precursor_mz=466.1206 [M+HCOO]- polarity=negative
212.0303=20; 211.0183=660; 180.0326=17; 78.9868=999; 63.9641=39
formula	C20H24ClN3O3S
fragments	211.0183 C8H7N2O3S-, 78.9868 CH3O2S-, 63.9641 O2S-
smiles	CC1(c2ccc(Cl)cc2)CCN(C(=O)NCc2ncccc2S(C)(=O)=O)CC1
name	4-(4-chlorophenyl)-N-[(3-methanesulfonylpyridin-2-yl)methyl]-4-methylpiperidine-1-carboxamide
instrument	Bruker timsTOF Pro 2
collision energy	40 eV
ccs	209.0
